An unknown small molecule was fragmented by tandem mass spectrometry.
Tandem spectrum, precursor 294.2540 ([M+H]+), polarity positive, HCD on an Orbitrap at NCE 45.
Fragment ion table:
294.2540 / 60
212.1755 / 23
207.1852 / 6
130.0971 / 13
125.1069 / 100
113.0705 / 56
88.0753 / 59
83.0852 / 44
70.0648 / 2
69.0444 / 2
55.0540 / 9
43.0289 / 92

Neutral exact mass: 293.2467
Precursor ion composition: C17H32N3O+
Molecular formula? C17H31N3O
What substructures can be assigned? guanidine, morpholine
Identify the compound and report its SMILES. C1CCCCC1NC(=NC1CCCCC1)N1CCOCC1
